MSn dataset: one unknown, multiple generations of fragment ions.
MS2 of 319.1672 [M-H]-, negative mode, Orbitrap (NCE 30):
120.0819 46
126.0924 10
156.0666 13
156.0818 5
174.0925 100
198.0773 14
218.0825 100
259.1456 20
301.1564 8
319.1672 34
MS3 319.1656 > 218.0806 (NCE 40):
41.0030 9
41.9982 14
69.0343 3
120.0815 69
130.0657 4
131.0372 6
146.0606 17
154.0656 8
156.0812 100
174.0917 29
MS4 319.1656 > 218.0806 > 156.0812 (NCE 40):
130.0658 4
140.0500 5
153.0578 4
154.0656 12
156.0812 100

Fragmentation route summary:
C17H23N2O4- -(C5H11NO)-> C12H12NO3- -(CH2O3)-> C11H10N-
FORMULA: C17H24N2O4
SMILES: CCc1ccccc1NC(=O)CC(NCC1CCCO1)C(=O)O
